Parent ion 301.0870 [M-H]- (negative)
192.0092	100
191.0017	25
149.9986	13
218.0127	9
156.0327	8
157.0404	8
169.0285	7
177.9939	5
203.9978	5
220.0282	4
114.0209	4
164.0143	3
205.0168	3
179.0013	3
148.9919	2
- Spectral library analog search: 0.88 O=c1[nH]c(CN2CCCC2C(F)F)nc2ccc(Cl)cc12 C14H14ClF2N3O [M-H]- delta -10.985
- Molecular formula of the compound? C15H15ClN4O
- Suggested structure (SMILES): C1CC(C#N)CCN1Cc1nc2ccc(Cl)cc2c(=O)[nH]1
- Instrument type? Bruker timsTOF Pro 2
- Energy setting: 60 eV
